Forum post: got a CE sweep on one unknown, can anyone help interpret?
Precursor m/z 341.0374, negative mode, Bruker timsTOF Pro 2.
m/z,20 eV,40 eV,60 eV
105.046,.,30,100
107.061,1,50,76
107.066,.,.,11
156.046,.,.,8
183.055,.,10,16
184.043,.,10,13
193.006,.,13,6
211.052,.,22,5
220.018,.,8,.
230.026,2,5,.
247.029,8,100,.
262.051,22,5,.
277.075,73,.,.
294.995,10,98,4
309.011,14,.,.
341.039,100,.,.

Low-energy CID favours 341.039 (C14H14ClN2O4S-), whereas high-energy CID favours 105.046 (C6H5N2-).
Adduct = [M-H]-
Formula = C14H15ClN2O4S
Name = 4-chloro-2,5-dimethoxy-N-(4-methylpyridin-2-yl)benzene-1-sulfonamide
Smiles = COc1cc(S(=O)(=O)Nc2cc(C)ccn2)c(OC)cc1Cl
